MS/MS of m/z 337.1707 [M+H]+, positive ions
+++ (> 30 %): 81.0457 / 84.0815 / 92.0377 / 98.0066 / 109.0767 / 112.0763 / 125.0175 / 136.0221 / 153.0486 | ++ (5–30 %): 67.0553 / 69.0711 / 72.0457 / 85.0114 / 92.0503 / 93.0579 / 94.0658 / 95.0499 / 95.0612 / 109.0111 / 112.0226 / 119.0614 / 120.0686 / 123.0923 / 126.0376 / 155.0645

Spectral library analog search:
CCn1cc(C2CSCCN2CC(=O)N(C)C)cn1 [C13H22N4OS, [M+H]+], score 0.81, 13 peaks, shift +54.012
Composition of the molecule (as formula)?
C16H24N4O2S
Write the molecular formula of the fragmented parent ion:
C16H25N4O2S+
Elucidated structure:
CCn1cc(C2CSCCN2C(=O)C2CCCCC(=O)N2)cn1
MS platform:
Bruker timsTOF Pro 2
Which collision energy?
60 eV
